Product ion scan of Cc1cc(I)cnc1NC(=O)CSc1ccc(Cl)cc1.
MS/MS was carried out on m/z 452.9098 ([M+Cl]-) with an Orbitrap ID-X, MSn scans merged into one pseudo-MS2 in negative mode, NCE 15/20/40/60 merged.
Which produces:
```text
142.972   1000
182.967   914
416.933   718
126.904   432
232.958   240
156.988   140
71.967   25
342.950   21
```
